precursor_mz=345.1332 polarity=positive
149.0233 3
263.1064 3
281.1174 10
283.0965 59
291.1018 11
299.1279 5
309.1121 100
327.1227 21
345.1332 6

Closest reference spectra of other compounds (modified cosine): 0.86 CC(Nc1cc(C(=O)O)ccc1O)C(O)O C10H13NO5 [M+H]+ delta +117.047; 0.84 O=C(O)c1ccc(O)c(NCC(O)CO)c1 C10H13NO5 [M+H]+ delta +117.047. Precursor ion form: [M+H]+. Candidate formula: C19H20O6. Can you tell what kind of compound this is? Benzenoids / Tetralins. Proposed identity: Elmycin A. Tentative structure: C1C2=C(C(=O)CC(C)C2)C2C(=O)c3cccc(O)c3C(O)C2(O)C1O. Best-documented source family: Streptomycetaceae. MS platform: Orbitrap ID-X. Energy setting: NCE 20%.
